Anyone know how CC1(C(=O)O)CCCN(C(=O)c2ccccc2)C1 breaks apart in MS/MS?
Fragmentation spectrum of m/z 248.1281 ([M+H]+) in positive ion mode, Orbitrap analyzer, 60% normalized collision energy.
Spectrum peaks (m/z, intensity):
>30%: m/z 95.0488 / 105.0332
5-30%: m/z 77.0382
<5%: m/z 53.0383 / 98.0961
